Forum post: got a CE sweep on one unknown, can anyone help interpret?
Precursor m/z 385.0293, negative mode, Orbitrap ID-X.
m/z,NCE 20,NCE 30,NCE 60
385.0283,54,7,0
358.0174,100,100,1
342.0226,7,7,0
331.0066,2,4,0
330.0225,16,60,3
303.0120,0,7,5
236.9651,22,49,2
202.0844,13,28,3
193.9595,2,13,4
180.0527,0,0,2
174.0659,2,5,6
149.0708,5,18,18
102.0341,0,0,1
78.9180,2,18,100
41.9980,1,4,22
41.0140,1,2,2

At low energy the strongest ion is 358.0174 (C16H13BrN3O2-), but at high energy 78.9180 (Br-) outgrows it.
1. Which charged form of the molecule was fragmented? [M-H]-
2. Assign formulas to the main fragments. 358.0174 C16H13BrN3O2-, 202.0844 C10H10N4O-, 78.9180 Br-, 41.9980 CNO-
3. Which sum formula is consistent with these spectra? C17H15BrN4O2
4. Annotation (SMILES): O=C(Cn1c2c(c(=O)n3ncnc13)CCCC2)c1ccc(Br)cc1
